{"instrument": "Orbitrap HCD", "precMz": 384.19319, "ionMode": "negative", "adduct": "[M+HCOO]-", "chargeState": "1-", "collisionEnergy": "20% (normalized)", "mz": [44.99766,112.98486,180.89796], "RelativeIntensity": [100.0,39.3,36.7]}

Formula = C20H25N3O2
Rdbe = 10
Groups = amide, benzene ring, pyridine, piperidine
Smiles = Cc1ccccc1OCC(=O)NCC1CCN(c2ccncc2)CC1
